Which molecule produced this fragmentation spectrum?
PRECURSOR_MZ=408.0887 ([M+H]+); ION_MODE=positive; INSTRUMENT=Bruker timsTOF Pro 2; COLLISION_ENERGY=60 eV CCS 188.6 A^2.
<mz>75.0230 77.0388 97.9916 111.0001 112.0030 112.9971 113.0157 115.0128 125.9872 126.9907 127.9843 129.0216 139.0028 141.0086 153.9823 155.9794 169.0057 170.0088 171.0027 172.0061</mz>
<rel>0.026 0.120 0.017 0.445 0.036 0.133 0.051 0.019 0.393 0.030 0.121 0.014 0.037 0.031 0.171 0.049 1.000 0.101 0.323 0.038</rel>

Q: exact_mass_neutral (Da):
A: 407.0803
Q: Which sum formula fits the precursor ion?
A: C19H20Cl2N3O3+
Q: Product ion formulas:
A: 169.0057 C8H6ClO2+; 113.0157 C6H6Cl+; 111.0001 C6H4Cl+; 77.0388 C6H5+
Q: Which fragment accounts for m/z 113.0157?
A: C6H6Cl+
Q: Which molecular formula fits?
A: C19H19Cl2N3O3
Q: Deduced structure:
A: COc1ccc(Cl)cc1C(=O)N1CCC(C(=O)Nc2ccc(Cl)cn2)CC1
